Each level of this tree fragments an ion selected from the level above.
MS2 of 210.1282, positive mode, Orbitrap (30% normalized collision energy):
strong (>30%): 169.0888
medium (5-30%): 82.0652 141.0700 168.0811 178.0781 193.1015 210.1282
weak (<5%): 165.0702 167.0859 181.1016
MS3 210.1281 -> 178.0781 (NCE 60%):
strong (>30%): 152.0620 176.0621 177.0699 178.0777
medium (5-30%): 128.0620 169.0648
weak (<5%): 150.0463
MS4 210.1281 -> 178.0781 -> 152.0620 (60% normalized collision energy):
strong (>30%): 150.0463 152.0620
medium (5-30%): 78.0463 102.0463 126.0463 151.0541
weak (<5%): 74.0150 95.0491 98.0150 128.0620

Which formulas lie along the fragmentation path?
C15H16N+ -(CH6N)-> C14H10+ -(C2H2)-> C12H8+
Adduct	[M+H]+
Formula	C15H15N
Smiles	c1ccc2cc(C34CNCC3C4)ccc2c1
Name	Centanafadine
